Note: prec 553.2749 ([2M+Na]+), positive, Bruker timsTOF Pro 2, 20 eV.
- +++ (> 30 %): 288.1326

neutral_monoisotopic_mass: 265.1426. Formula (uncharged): C13H19N3O3. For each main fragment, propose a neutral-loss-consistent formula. 288.1326 C13H19N3NaO3+.
